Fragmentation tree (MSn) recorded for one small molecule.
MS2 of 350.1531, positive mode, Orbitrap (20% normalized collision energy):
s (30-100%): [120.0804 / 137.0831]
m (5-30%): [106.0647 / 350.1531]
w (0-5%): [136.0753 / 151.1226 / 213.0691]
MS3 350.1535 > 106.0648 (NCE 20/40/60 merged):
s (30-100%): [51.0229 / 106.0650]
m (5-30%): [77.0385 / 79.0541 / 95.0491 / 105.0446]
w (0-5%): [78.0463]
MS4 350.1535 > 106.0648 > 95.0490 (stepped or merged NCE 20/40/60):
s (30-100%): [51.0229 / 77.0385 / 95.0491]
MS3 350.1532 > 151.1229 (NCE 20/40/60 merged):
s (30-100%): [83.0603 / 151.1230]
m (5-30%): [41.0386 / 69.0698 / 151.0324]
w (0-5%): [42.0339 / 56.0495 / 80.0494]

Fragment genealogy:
C17H24N3O3S+ -(C10H16N2O3S)-> C7H8N+
C17H24N3O3S+ -(C8H9NO3S)-> C9H15N2+
{"adduct": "[M+H]+", "formula": "C17H23N3O3S", "smiles": "Cn1cc(S(=O)(=O)N(CCO)c2ccccc2)c(C2CCCC2)n1"}
